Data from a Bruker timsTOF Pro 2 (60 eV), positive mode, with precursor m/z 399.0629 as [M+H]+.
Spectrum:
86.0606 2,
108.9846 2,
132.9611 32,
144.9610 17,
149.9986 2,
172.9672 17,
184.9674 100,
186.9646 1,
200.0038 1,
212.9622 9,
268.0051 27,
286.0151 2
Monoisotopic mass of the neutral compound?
398.0549
The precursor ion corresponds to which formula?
C16H17Cl2N4O4+
Which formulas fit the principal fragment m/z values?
268.0051 C11H8Cl2N3O+; 144.9610 C6H3Cl2+
Which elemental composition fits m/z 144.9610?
C6H3Cl2+
Anyone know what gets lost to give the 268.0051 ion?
C5H9NO3
Formula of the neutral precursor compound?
C16H16Cl2N4O4
Calc. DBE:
10
Functional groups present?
carboxylic acid, amide, benzene ring, morpholine, aryl chloride
Canonical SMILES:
CCc1nc(C(=O)N2CCOCC2C(=O)O)nn1-c1c(Cl)cccc1Cl
